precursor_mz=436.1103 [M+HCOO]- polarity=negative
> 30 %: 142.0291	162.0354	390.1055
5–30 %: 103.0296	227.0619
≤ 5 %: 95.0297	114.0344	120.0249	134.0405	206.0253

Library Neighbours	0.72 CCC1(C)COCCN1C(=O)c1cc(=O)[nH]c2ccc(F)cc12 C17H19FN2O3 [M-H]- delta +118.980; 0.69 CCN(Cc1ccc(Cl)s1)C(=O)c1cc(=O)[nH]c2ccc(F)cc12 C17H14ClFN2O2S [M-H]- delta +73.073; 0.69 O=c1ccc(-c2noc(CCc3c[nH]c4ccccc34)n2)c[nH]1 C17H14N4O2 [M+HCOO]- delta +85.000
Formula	C22H15F2N3O2
Precursor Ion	C23H16F2N3O4-
Groups	amide, benzene ring, pyridine, aryl fluoride
Smiles	O=C(NC(c1cccc(F)c1)c1ccccn1)c1cc(=O)[nH]c2ccc(F)cc12
Instrument	Orbitrap ID-X
Collision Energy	merged NCE 20/60
